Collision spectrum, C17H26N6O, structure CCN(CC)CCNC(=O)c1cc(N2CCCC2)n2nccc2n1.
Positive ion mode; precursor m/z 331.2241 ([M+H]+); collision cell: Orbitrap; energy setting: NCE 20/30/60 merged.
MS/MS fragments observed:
moz: [121.076,135.092,142.086,187.098,205.108,214.109,258.135,331.223]
i: [14,6,26,7,47,13,100,63]
assignment: [null,null,null,"C10H11N4+",null,"C11H12N5+","C13H16N5O+","C17H27N6O+"]
